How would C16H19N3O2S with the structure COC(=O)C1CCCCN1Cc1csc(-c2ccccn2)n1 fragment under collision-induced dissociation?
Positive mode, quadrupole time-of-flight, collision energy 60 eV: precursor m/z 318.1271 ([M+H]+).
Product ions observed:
|| Mass || RA || label ||
|| 70.066 || 4 || C4H8N+ ||
|| 70.995 || 90 ||  ||
|| 78.034 || 18 || C5H4N+ ||
|| 84.068 || 2 ||  ||
|| 99.092 || 10 ||  ||
|| 105.045 || 100 ||  ||
|| 131.061 || 12 ||  ||
|| 175.033 || 43 || C9H7N2S+ ||
|| 177.029 || 3 ||  ||
Collision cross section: 173.5
